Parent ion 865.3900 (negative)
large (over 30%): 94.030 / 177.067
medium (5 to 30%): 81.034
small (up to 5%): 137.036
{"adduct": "[M-H]-", "formula": "C45H54N8O10", "class": "Peptidomimetics / Depsipeptides", "smiles": "CCC1NC(=O)C(NC(=O)c2ncccc2O)C(C)OC(=O)C(c2ccccc2)NC(=O)C2CC(=O)CCN2C(=O)C(Cc2ccc(N(C)C)cc2)N(C)C(=O)C2CCCN2C1=O", "name": "Pristinamycin IA", "main_family": "Streptomycetaceae", "instrument": "Orbitrap ID-X", "collision_energy": "NCE 60"}
